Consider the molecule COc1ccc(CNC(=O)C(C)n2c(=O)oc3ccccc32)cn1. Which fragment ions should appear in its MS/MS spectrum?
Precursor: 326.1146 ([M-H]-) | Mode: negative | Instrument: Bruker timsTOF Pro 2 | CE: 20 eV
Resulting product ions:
118.066 42
134.025 128
134.061 485
149.072 21
160.065 36
162.056 999
191.084 61
326.116 796
Ion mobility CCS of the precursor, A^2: 179.0
